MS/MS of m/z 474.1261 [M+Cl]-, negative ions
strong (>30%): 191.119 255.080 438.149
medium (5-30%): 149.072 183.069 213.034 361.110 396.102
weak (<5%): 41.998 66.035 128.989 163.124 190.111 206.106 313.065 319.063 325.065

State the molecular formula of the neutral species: C23H25N3O4S. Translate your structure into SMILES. c1cc(NS(=O)(=O)c2cc3n(c2)CCCN(C(C)C)C3=O)ccc1Oc1ccccc1. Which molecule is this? 1-OXO-N-(4-PHENOXYPHENYL)-2-(PROPAN-2-YL)-1H,2H,3H,4H,5H-PYRROLO[1,2-A][1,4]DIAZEPINE-8-SULFONAMIDE. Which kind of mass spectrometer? Orbitrap ID-X, MSn scans merged into one pseudo-MS2. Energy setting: merged NCE 15/20/40/60.
